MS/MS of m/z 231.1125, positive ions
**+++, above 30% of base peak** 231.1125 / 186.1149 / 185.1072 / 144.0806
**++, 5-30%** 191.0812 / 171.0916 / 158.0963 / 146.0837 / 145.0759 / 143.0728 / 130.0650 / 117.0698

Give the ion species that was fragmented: [M+H]+
Candidate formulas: C13H14N2O2 (-1.3 ppm), C10H18ClF3 (+1.3 ppm), C8H15ClN6 (+2.4 ppm), C5H16ClFN6O (-2.6 ppm); 6 CHNOPSFCl formulas within 5 ppm
Candidate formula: C13H14N2O2
Neutral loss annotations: CH2O2 (formic acid (or H2O + CO)) to 185.1072, C2H4O2 (acetic acid) to 171.0916
SMILES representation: Cc1cc(C)n(-c2ccc(CC(=O)O)cc2)n1
Instrument: Orbitrap ID-X
Which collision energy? NCE 45%
